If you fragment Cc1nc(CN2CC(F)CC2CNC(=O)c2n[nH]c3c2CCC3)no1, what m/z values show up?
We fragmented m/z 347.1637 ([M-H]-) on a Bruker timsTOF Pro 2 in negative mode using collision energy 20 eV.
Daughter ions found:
# INTENSE (over 30%)
83.0253 347.1636
# MODERATE (5 to 30%)
150.0670 268.1206 285.1459
# FAINT (up to 5%)
164.0834 305.1536 327.1576
Ion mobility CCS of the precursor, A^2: 194.0
